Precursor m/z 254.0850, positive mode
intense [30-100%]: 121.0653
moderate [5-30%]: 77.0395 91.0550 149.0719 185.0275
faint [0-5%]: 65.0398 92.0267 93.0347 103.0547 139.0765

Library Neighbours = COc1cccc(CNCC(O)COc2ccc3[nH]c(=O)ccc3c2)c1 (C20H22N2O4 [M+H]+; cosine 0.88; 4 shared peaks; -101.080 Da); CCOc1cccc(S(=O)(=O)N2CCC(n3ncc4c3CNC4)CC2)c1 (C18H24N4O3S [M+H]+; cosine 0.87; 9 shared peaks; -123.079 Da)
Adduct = [M+H-NH3]+
Neutral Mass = 270.1038
Candidate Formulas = C10H12F2N6O (+0.8 ppm), C12H18N2O3S (+1.7 ppm), C11H20ClFO4 (+3.2 ppm), C10H23O4PS (-4.4 ppm), C12H21ClF2S (+8.2 ppm); 28 CHNOPSFCl formulas within 10 ppm
Formula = C12H18N2O3S
Diagnostic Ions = 77.0395 = phenyl
Smiles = CCOc1cccc(S(=O)(=O)NC2CC(N)C2)c1
Instrument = Bruker timsTOF Pro 2
Collision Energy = 20/40/60 eV combined
Ccs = 157.6
